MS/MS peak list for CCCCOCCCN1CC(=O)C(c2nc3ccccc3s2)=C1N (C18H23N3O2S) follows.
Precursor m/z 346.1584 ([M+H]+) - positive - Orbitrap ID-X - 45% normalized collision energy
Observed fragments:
346.159; 100 <C18H24N3O2S+> / 272.085; 76 <C14H14N3OS+> / 215.028; 70 <C11H7N2OS+> / 189.048; 19 <C10H9N2S+>
187.032; 56 <C10H7N2S+> / 72.080; 46 <C4H10N+> / 70.065; 32 <C4H8N+> / 44.049; 91 <C2H6N+>
